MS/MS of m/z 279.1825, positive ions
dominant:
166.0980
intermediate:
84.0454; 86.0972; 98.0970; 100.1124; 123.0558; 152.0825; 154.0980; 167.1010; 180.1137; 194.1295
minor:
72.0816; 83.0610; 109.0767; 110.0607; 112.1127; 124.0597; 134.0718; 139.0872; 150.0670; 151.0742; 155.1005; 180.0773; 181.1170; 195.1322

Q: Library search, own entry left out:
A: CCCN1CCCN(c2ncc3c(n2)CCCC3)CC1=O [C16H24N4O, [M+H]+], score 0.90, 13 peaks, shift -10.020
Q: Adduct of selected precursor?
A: [M+H]+
Q: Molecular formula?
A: C14H22N4O2
Q: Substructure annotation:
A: lactam, methoxy, pyrimidine
Q: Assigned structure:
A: C1C(=O)N(CCC)CCCN1c1nc(C)cc(OC)n1
Q: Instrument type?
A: Bruker timsTOF Pro 2
Q: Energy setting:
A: 40 eV
Q: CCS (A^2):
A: 161.5
